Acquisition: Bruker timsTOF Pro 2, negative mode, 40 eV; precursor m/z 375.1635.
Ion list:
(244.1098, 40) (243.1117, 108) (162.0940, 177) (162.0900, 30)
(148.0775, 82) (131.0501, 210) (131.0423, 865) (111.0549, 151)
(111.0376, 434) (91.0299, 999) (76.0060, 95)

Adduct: [M-H]-
Neutral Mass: 376.1711
Precursor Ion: C19H21F2N4O2-
Fragments: 243.1117 C14H15N2O2-, 131.0501 C9H7O-, 131.0423 C5H5F2N2-, 111.0549 C5H7N2O-, 91.0299 C5H3N2-
Formula: C19H22F2N4O2
Rdbe: 10
Groups: amide, benzene ring, pyrrolidine, pyrazole
Smiles: Cn1cc(C(=O)NC2CCN(C(=O)CCc3ccccc3)C2)c(C(F)F)n1
